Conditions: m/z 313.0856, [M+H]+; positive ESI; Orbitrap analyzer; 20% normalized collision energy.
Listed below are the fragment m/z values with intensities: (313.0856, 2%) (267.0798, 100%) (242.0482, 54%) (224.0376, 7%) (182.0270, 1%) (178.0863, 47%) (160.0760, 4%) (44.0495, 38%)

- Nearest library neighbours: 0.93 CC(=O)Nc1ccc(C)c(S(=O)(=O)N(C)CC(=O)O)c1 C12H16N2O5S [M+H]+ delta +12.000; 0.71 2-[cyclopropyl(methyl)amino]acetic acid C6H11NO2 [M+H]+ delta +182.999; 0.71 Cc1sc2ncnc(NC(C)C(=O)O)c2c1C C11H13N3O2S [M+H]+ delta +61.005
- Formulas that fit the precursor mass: C13H16N2O5S (+1.1 ppm), C16H13ClN4O (+1.7 ppm), C18H13FO4 (-4.7 ppm); 35 CHNOPSFCl formulas within 5 ppm
- Proposed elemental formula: C13H16N2O5S
- Deduce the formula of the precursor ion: C13H17N2O5S+
- Assigned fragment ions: 267.0798 C12H15N2O3S+; 242.0482 C10H12NO4S+; 224.0376 C10H10NO3S+; 160.0760 C10H10NO+; 44.0495 C2H6N+
- Proposed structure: CC(=O)N1CCc2ccc(S(=O)(=O)N(C)CC(=O)O)cc21
